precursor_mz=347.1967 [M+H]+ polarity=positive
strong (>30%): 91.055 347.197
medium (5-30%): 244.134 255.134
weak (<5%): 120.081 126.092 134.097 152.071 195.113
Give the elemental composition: C19H26N2O4. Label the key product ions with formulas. 255.134 C12H19N2O4+, 244.134 C15H18NO2+, 91.055 C7H7+. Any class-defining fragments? 91.055 = benzyl/tropylium. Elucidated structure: COC(=O)C(C)NC(=O)C1CN(Cc2ccccc2)CC12CCOC2. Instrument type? Bruker timsTOF Pro 2. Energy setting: 20/40/60 eV combined. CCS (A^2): 186.8.
